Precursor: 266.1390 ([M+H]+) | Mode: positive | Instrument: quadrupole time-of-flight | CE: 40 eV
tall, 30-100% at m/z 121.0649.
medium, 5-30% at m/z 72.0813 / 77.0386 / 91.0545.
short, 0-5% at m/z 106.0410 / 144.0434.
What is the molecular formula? C14H19NO4
Can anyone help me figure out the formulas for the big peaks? 121.0649 C8H9O+; 91.0545 C7H7+; 77.0386 C6H5+; 72.0813 C4H10N+
How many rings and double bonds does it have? 6
What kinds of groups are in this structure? carboxylic acid, amide, methoxy, benzene ring
Identify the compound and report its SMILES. COc1cccc(CC(=O)NC(C(=O)O)C(C)C)c1
Structure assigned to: 2-[2-(3-methoxyphenyl)acetamido]-3-methylbutanoic acid
